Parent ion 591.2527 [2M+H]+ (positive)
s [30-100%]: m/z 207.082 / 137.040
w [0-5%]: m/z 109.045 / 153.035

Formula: C15H18FNO4
Precursor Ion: C30H37F2N2O8+
Fragments: 207.082 C12H12FO2+; 137.040 C8H6FO+
Smiles: CN(CC(=O)O)C(=O)c1ccc(F)c(COCC2CC2)c1
Instrument: Bruker timsTOF Pro 2
Collision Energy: 60 eV
Ccs: 231.6
